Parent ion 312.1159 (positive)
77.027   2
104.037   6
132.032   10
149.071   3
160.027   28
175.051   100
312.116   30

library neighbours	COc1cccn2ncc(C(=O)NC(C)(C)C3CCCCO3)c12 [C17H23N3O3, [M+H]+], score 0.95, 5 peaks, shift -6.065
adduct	[M+H]+
candidate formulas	C14H15F2N3O3 (+1.5 ppm), C11H20Cl2FN5 (+2.1 ppm), C11H16F3N3O4 (-2.1 ppm), C13H20ClF2NO3 (-4.4 ppm); 38 CHNOPSFCl formulas within 10 ppm
formula	C14H15F2N3O3
groups	amide, alcohol, methoxy, pyridine, piperidine, pyrazole
smiles	COc1cccn2ncc(C(=O)N3CC(O)CC(F)(F)C3)c12
instrument	Bruker timsTOF Pro 2
collision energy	stepped 20/40/60 eV
ccs	164.0
